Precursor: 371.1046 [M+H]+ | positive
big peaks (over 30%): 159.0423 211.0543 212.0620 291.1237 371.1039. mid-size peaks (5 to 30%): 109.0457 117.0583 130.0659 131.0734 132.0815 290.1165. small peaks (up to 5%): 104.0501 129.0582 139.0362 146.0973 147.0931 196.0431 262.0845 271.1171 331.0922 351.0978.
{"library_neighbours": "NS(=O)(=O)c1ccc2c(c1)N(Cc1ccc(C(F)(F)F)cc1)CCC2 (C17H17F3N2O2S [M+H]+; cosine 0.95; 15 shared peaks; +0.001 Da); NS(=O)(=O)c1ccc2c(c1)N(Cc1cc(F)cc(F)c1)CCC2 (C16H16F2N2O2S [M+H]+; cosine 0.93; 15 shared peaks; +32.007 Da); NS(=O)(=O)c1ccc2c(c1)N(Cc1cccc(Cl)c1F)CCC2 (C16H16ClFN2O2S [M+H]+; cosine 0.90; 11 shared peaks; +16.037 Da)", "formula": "C17H17F3N2O2S", "groups": "aniline nitrogen, sulfonamide, benzene ring, trifluoromethyl", "smiles": "NS(=O)(=O)c1ccc2c(c1)N(Cc1ccccc1C(F)(F)F)CCC2", "name": "1-{[2-(trifluoromethyl)phenyl]methyl}-1,2,3,4-tetrahydroquinoline-7-sulfonamide", "instrument": "Bruker timsTOF Pro 2", "collision_energy": "stepped 20/40/60 eV", "ccs": "174.7"}
